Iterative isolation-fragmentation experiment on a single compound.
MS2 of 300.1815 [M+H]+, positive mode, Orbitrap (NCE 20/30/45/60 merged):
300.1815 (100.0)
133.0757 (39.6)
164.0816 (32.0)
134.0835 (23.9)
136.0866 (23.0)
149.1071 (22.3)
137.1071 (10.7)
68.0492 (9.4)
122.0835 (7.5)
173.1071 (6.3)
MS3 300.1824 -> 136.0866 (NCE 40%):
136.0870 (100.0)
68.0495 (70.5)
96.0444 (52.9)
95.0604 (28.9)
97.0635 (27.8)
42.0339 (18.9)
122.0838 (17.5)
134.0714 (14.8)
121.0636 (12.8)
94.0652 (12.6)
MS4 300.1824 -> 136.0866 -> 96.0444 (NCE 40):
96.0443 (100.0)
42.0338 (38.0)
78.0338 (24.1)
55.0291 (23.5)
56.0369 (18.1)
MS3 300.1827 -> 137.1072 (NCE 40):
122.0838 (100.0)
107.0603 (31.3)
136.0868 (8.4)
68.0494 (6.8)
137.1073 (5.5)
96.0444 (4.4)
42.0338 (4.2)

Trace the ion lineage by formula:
C16H22N5O+ -(C9H12N2O)-> C7H10N3+
C16H22N5O+ -(C8H9N3O)-> C8H13N2+
Q: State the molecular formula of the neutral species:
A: C16H21N5O
Q: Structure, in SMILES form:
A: Cc1nc2n(n1)CC(C(=O)Nc1ccccc1N(C)C)CC2
